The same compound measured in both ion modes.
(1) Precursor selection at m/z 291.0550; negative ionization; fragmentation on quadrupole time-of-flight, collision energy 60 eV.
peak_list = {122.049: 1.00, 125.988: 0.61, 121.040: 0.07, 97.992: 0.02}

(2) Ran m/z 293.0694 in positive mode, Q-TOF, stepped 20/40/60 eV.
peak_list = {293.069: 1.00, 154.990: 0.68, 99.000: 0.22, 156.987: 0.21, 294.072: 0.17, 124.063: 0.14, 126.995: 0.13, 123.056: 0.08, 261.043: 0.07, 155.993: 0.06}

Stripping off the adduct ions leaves 292.0623 from 291.0550 as [M-H]-, 292.0621 from 293.0694 as [M+H]+.
From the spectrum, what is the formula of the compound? C14H13ClN2O3. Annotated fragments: from the [M+H]+ precursor, 154.990 C7H4ClO2+; 126.995 C6H4ClO+; 124.063 C6H8N2O+; 123.056 C6H7N2O+; 99.000 C5H4Cl+. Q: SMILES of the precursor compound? COc1ccc(NC(=O)c2ccc(O)c(Cl)c2)c(C)n1. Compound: 3-chloro-4-hydroxy-N-(6-methoxy-2-methylpyridin-3-yl)benzamide.
